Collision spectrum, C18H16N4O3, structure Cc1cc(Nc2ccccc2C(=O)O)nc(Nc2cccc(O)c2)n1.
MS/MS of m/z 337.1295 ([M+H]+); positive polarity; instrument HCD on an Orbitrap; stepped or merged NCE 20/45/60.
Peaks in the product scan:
mz,intensity,formula
65.0385,2,C5H5+
82.0287,2,
89.0385,7,C7H5+
116.0495,7,
120.0444,3,C7H6NO+
134.0600,2,
144.0444,18,
158.0600,8,
159.0552,2,
162.0550,16,
185.0710,30,C11H9N2O+
186.0663,3,C10H8N3O+
237.0659,8,
250.0973,2,
278.0924,60,
319.1189,37,C18H15N4O2+
337.1290,100,C18H17N4O3+
